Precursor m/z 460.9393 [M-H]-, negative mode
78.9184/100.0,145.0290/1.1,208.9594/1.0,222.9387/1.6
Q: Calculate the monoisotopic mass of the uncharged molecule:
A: 461.9466
Q: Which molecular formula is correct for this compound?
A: C20H16Br2O3
Q: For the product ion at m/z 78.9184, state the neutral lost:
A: C20H15BrO3
Q: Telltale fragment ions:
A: 78.9184 = bromide
Q: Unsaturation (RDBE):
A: 12
Q: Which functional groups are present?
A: ketone; phenol; benzene ring; aryl bromide
Q: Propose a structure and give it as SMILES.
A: O=C1C(=Cc2ccc(O)c(Br)c2)CCCC1=Cc1ccc(O)c(Br)c1
Q: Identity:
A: Histone Acetyltransferase Inhibitor II
Q: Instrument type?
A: Orbitrap ID-X
Q: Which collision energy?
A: NCE 60
